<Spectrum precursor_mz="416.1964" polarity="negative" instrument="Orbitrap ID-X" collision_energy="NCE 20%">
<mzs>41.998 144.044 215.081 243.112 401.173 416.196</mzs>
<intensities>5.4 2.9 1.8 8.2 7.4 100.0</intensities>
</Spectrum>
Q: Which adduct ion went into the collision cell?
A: [M-H]-
Q: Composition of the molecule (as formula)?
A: C25H27N3O3
Q: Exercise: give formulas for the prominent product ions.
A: 401.173 C24H23N3O3-, 243.112 C14H15N2O2-, 41.998 CNO-
Q: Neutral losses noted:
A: CH3 (a methyl radical) to 401.173
Q: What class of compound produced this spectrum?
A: Isoquinolines and derivatives / Isoquinolones and derivatives
Q: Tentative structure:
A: COc1ccc2[nH]cc(CCNC(=O)c3cn(CC(C)C)c(=O)c4ccccc34)c2c1
